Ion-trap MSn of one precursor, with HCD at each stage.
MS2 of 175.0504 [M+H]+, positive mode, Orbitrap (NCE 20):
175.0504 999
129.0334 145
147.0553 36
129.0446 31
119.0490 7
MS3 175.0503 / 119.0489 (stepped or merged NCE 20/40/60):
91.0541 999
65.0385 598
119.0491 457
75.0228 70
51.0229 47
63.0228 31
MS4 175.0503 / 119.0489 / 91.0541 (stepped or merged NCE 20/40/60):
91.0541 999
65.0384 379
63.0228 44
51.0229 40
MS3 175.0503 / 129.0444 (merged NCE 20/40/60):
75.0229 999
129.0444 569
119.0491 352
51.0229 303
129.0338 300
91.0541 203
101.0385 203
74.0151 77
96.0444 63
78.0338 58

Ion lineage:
C9H7N2O2+, minus CN2O gives C8H7O+, minus CO gives C7H7+
C9H7N2O2+, minus CH2O2 gives C8H5N2+
formula: C9H6N2O2
name: cinnoline-3-carboxylic acid
smiles: O=C(O)c1cc2ccccc2nn1
